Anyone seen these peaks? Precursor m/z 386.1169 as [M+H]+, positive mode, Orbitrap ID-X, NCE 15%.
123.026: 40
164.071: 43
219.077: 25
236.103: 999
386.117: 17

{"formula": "C19H19N3O4S", "fragments": "236.103 C11H14N3O3+; 164.071 C9H10NO2+; 123.026 C7H7S+", "smiles": "c1ccc(SCC(=O)NN2CC(=O)N(c3cccc(OC)c3)CC2=O)cc1"}
